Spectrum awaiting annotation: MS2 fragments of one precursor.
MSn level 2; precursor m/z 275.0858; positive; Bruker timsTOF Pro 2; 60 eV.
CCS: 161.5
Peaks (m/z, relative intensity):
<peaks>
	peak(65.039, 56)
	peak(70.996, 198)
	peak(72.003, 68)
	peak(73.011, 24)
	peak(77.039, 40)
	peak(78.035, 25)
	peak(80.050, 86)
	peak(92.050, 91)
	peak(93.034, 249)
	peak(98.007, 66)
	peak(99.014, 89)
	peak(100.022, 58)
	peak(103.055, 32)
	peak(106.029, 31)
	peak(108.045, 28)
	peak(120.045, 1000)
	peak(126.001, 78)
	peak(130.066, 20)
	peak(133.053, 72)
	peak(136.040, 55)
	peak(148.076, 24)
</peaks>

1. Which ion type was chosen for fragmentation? [M+H]+
2. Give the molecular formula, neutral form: C14H14N2O2S
3. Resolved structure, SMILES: Cc1ncsc1C(=O)N1c2ccccc2OCC1C
